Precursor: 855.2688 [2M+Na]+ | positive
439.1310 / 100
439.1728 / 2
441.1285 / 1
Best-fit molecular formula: C21H24N2O5S
Which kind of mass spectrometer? Bruker timsTOF Pro 2
Energy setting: 20 eV
Collision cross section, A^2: 275.6
